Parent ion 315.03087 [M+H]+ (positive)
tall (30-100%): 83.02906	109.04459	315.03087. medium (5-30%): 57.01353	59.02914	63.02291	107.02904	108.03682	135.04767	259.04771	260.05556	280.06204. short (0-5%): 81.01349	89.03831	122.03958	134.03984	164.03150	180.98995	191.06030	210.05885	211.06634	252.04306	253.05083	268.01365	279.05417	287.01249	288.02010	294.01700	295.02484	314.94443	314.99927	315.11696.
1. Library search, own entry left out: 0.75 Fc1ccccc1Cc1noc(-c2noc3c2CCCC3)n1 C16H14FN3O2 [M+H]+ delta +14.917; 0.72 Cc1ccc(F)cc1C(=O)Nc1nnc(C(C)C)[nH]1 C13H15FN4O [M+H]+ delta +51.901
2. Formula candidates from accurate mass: C9H13ClFN2O5P (+0.4 ppm), C14H7ClF4N2 (+0.7 ppm), C20H10S2 (+3.8 ppm); 47 CHNOPSFCl formulas within 5 ppm
3. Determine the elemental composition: C14H7ClF4N2
4. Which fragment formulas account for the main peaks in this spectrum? 260.05556 C14H7F3N2+; 259.04771 C14H6F3N2+; 109.04459 C7H6F+
5. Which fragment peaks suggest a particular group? 109.04459 = fluorobenzyl
6. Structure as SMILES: Fc1ccc(-c2cn3cc(C(F)(F)F)cc(Cl)c3n2)cc1
7. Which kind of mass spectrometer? Orbitrap ID-X, MSn scans merged into one pseudo-MS2
8. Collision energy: stepped or merged NCE 20/40/60/75
